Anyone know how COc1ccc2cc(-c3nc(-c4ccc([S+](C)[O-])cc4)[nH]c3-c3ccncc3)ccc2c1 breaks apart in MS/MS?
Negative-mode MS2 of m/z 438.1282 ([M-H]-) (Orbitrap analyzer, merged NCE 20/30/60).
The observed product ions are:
<47.0131, 2>
<348.1126, 3>
<360.1129, 5> <C24H14N3O->
<376.1077, 42>
<380.0849, 5> <C23H14N3OS->
<408.0796, 44> <C24H14N3O2S->
<423.1027, 100> <C25H17N3O2S->
<438.1262, 45> <C26H20N3O2S->
